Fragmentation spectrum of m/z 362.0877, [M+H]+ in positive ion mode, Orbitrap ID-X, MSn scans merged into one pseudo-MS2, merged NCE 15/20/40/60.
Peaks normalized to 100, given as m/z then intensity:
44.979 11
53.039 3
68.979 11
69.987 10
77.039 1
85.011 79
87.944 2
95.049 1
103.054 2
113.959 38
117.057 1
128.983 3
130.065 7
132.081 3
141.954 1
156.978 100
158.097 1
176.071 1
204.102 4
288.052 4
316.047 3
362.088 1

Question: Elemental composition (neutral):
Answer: C18H19NO3S2
Question: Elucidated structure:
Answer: C1(C(=O)OCC)Cc2ccccc2CN1C(=O)c1ccc(SC)s1
